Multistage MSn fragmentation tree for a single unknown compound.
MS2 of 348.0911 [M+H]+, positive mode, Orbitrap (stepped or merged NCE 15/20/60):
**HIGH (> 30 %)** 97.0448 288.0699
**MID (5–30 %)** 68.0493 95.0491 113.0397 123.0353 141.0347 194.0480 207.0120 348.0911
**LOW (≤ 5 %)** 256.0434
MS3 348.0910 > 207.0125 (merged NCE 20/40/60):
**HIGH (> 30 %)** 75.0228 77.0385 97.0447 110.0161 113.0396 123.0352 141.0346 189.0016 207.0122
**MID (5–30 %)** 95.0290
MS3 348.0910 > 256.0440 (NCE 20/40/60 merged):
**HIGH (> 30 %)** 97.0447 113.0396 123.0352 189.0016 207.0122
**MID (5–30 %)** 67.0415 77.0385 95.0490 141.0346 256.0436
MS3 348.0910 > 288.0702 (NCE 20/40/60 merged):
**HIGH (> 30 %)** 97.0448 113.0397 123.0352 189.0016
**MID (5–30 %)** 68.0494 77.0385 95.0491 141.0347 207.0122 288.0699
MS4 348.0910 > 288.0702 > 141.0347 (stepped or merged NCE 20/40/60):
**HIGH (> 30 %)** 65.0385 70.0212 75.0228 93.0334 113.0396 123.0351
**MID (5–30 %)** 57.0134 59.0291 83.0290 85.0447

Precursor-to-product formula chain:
C14H19FNO6S+ -(C3H8O3)-> C11H11FNO3S+
C14H19FNO6S+ -(C2H4O2)-> C12H15FNO4S+
{"formula": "C14H18FNO6S", "smiles": "COc1ccc(F)cc1S(=O)(=O)N1CC(OC)CC1C(=O)OC", "name": "methyl 1-((5-fluoro-2-methoxyphenyl)sulfonyl)-4-methoxypyrrolidine-2-carboxylate"}
